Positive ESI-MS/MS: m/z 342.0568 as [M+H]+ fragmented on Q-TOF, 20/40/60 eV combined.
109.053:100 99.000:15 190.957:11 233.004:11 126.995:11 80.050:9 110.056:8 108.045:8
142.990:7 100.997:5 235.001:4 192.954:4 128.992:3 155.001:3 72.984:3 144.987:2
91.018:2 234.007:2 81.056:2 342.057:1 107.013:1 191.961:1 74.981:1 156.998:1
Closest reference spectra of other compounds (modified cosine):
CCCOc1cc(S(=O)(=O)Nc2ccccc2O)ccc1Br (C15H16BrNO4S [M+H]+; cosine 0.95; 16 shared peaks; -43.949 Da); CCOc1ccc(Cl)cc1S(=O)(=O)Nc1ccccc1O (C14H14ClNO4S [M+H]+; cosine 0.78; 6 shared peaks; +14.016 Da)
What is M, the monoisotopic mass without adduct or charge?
341.0489
Top-ranked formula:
C15H16ClNO4S
Product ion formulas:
190.957 C6H4ClO3S+, 109.053 C6H7NO+, 99.000 C5H4Cl+
What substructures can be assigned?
phenol, aniline nitrogen, sulfonamide, benzene ring, aryl chloride
Proposed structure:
CCCOc1cc(S(=O)(=O)Nc2ccccc2O)ccc1Cl
